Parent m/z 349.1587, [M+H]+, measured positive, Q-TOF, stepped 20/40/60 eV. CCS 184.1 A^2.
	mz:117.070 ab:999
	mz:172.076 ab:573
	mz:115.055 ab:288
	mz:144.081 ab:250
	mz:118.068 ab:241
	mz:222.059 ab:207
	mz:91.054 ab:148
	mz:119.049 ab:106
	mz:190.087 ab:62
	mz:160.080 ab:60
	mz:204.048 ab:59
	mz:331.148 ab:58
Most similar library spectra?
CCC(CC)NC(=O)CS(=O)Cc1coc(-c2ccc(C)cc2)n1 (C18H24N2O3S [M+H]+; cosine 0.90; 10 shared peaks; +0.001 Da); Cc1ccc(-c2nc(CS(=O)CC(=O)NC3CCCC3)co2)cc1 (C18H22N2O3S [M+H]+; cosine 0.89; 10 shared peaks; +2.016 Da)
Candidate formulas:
C18H24N2O3S (+1.9 ppm), C15H23ClF2N4O (-4.1 ppm), C19H17FN6 (+4.5 ppm), C19H25O4P (+6.8 ppm); 67 CHNOPSFCl formulas within 10 ppm
So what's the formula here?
C18H24N2O3S
Fragment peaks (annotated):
331.148 C18H23N2O2S+; 222.059 C11H12NO2S+; 204.048 C11H10NOS+; 172.076 C11H10NO+; 160.080 C7H14NOS+; 144.081 C10H10N+; 118.068 C5H12NS+; 91.054 C7H7+
Functional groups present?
amide, benzene ring
Give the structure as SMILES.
Cc1ccc(-c2nc(CS(=O)C(C)C(=O)NC(C)(C)C)co2)cc1
